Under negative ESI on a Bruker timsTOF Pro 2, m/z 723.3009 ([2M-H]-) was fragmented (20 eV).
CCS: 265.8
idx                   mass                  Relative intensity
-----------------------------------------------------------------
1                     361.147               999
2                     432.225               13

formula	C21H19FN4O
precursor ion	C42H37F2N8O2-
